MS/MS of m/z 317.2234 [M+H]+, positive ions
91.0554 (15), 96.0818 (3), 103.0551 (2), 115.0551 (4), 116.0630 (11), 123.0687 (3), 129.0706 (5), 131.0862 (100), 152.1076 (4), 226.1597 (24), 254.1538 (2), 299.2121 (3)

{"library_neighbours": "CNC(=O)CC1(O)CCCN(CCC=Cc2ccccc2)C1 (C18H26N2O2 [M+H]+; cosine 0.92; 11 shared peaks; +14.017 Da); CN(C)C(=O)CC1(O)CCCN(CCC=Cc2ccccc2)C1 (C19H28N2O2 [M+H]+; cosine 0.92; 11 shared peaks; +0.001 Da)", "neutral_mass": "316.2151", "candidate_formulas": "C12H28N8S (+1.1 ppm), C19H28N2O2 (+3.3 ppm), C16H32N2O2S (-7.4 ppm); 13 CHNOPSFCl formulas within 10 ppm", "formula": "C19H28N2O2", "smiles": "CN(C)C(=O)CC1(O)CCCN(Cc2cccc(C3CC3)c2)C1", "name": "2-{1-[(3-cyclopropylphenyl)methyl]-3-hydroxypiperidin-3-yl}-N,N-dimethylacetamide", "instrument": "Bruker timsTOF Pro 2", "collision_energy": "40 eV", "ccs": "181.3"}
